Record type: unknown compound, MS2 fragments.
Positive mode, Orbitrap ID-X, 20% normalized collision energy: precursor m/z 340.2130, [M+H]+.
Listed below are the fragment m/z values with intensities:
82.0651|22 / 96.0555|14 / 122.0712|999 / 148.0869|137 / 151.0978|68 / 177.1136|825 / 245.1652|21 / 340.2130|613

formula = C19H25N5O
groups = amide, tertiary amine, benzene ring, piperazine
smiles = Cc1cc(C)c(NC(=O)CN2CCN(c3cccnn3)CC2)c(C)c1
